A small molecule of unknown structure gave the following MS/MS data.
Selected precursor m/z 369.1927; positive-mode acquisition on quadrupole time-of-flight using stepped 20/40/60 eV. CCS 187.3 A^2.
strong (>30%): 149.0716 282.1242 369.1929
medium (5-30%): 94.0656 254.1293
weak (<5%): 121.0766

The [M+H]+ assignment implies a neutral mass of 369.1927 - 1.0073 = 368.1854 Da.
For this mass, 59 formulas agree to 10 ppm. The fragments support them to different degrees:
C20H24N4O3 +1.6 ppm, 100%
C18H29N2O4P -2.9 ppm, 100%
C19H29ClN2O3 -3.4 ppm, 100%
Candidate C20H24N4O3 preferred (+1.6 ppm, RDBE 11); candidates such as C18H29N2O4P achieve the same coverage only with more heteroatom kinds.
Product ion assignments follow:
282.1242 C16H16N3O2+, loss of morpholine (C4H9NO)
254.1293 C15H16N3O+, loss of C5H9NO2
149.0716 C8H9N2O+, loss of C12H16N2O2
121.0766 C7H9N2+, loss of C13H16N2O3
Candidate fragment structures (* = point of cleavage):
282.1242 *C(=O)c1cc(NC(=O)c2ccc(N(C)C)nc2)ccc1C
254.1293 *c1cc(NC(=O)c2ccc(N(C)C)nc2)ccc1C
149.0716 *C(=O)c1ccc(N(C)C)nc1
121.0766 *c1ccc(N(C)C)nc1
This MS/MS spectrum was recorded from Cc1ccc(NC(=O)c2ccc(N(C)C)nc2)cc1C(=O)N1CCOCC1, which has the formula C20H24N4O3.
